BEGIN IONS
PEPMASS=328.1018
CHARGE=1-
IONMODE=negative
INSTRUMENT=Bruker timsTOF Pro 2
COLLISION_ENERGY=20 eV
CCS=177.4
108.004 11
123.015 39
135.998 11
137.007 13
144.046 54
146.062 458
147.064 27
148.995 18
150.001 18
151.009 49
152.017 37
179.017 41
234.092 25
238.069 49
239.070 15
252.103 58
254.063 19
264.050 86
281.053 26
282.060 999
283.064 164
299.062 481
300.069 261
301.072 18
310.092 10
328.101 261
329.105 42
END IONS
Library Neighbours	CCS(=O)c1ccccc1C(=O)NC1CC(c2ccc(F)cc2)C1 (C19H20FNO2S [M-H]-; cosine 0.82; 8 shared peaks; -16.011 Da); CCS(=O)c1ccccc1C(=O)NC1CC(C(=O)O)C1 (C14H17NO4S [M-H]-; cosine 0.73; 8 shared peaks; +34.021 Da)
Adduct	[M-H]-
Candidate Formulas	C18H19NO3S (+1.6 ppm), C11H13F6N5 (+4.7 ppm), C11H22ClFN3O3P (+5.9 ppm), C14H19NO8 (-6.0 ppm), C12H24ClNO5S (+8.2 ppm); 58 CHNOPSFCl formulas within 10 ppm
Formula	C18H19NO3S
Fragments	299.062 C16H13NO3S-, 282.060 C16H12NO2S-, 146.062 C9H8NO-
Rdbe	10
Smiles	CCS(=O)c1ccccc1C(=O)NC1c2ccccc2CC1O
